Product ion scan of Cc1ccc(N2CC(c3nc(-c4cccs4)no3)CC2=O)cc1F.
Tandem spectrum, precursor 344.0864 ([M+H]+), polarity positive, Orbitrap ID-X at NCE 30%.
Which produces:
m/z|intensidade|atribuição
125.0165|7|C5H5N2S+
138.0710|45|C8H9FN+
150.0347|9|C8H5FNO+
164.0506|3|C9H7FNO+
164.0867|4|C10H11FN+
192.0817|100|C11H11FNO+
220.0770|9|
344.0867|2|C17H15FN3O2S+
